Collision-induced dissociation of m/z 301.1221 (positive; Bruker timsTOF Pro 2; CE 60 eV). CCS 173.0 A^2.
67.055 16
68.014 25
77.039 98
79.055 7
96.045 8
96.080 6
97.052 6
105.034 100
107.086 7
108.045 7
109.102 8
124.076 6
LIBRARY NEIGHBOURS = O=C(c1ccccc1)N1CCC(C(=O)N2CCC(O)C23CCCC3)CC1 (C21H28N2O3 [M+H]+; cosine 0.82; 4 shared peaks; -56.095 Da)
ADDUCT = [M+H]+
CANDIDATE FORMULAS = C13H20N2O4S (+1.5 ppm), C14H13FN6O (+4.5 ppm), C18H17FO3 (-4.5 ppm), C14H21FN2S2 (+6.0 ppm), C13H23ClF2OS (+7.3 ppm); 44 CHNOPSFCl formulas within 10 ppm
FORMULA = C13H20N2O4S
RDBE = 5
SMILES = CCC(C)c1cc(C(=O)NC2CCS(=O)(=O)CC2)on1
NAME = 3-(butan-2-yl)-N-(1,1-dioxo-1lambda6-thian-4-yl)-1,2-oxazole-5-carboxamide
